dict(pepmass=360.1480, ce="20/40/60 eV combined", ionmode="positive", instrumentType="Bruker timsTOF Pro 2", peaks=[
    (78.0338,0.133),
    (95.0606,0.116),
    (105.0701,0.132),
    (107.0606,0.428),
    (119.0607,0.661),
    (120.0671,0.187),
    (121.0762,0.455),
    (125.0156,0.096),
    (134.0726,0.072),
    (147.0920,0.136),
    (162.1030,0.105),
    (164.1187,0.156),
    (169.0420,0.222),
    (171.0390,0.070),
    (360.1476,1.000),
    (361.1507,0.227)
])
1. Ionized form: [M+H]+
2. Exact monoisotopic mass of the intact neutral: 359.1401
3. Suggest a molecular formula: C19H22ClN3O2
4. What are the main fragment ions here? 169.0420 C9H10ClO+, 164.1187 C9H14N3+, 147.0920 C9H11N2+, 121.0762 C7H9N2+, 119.0607 C7H7N2+, 107.0606 C6H7N2+, 105.0701 C8H9+, 78.0338 C5H4N+
5. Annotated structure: Cc1ccc(Cl)c(OC(C)C(=O)N2CCN(c3ccccn3)CC2)c1
